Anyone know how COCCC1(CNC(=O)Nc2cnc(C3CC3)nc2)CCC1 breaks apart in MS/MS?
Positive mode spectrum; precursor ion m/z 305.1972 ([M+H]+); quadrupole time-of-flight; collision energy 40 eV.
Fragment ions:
M/Z  Height (%)
95.0860  5
107.0609  3
108.0560  14
109.0762  4
112.0513  2
134.0353  14
136.0873  20
162.0668  100
CCS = 180.1
